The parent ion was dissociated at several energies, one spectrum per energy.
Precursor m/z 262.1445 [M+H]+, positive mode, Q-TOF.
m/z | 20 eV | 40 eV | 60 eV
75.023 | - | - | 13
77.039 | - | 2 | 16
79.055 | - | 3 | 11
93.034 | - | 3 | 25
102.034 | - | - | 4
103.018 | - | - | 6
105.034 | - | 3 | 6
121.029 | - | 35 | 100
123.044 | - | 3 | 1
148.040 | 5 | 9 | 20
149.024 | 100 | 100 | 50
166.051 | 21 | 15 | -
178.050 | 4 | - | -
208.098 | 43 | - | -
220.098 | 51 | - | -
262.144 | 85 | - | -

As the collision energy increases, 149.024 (C8H5O3+) gives way to 121.029 (C7H5O2+) as the dominant ion.
Question: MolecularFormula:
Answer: C15H19NO3
Question: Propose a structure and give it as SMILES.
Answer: CC(C)N(C(=O)c1cccc(C(=O)O)c1)C1CCC1
